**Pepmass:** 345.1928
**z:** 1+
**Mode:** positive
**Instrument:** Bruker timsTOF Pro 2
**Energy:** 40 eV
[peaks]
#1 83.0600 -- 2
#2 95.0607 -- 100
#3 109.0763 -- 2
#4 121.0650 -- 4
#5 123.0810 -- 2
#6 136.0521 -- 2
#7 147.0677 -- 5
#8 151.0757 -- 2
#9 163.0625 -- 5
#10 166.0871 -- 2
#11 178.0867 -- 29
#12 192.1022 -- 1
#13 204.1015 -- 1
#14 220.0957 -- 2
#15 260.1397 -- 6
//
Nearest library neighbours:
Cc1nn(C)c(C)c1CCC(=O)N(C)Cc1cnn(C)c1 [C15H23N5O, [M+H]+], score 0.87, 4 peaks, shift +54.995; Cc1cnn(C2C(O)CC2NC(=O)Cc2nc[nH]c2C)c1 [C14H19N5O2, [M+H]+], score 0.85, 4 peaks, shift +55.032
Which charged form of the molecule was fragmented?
[M+H]+
Which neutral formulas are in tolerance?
C11H30ClN6O2P (-0.3 ppm), C18H24N4O3 (+2.0 ppm), C17H28O7 (+5.9 ppm), C13H30F2N4S2 (-7.2 ppm), C15H25F5N2O (-9.2 ppm); 43 CHNOPSFCl formulas within 10 ppm
Candidate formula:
C18H24N4O3
Precursor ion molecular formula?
C18H25N4O3+
Output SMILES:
COc1cc(OC)cc(N2CCC(N(C)Cc3ccnn3C)C2=O)c1
